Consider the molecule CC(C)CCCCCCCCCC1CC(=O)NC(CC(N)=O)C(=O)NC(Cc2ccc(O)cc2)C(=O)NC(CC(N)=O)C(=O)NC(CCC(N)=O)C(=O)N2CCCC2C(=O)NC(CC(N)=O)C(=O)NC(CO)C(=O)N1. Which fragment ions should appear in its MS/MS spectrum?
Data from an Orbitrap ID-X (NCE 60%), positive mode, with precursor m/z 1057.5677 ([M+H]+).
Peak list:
70.0284 156 C3H4NO+
70.0648 999 C4H8N+
84.0441 173
87.0549 178
91.0540 89 C7H7+
125.0706 115
136.0756 372 C8H10NO+
146.0600 104
167.0815 106
188.0710 87
198.2216 407
212.1034 87
